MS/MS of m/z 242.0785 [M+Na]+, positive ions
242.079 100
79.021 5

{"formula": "C12H13NO3", "precursor_ion": "C12H13NNaO3+", "instrument": "Orbitrap ID-X", "collision_energy": "stepped or merged NCE 20/30/60"}
